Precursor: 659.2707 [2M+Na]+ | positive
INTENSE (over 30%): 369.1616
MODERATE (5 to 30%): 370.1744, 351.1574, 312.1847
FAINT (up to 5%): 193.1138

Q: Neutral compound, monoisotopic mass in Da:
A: 318.1402
Q: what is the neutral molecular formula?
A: C17H22N2O2S
Q: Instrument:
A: Bruker timsTOF Pro 2
Q: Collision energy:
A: 20 eV
Q: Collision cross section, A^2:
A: 255.6
